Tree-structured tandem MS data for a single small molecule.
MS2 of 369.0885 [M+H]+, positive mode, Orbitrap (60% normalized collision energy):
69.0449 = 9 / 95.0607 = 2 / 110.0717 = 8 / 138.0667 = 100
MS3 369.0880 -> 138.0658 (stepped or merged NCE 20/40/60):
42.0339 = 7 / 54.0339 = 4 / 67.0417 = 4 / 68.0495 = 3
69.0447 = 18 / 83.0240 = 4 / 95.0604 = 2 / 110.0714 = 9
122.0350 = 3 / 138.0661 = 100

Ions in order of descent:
C16H19Cl2N4O2+ -(C10H11Cl2NO)-> C6H8N3O+
{"formula": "C16H18Cl2N4O2", "name": "2-(3,4-dichlorophenyl)-N-(1,3-dimethyl-1H-pyrazol-5-yl)morpholine-4-carboxamide", "smiles": "Cc1cc(NC(=O)N2CCOC(c3ccc(Cl)c(Cl)c3)C2)n(C)n1"}
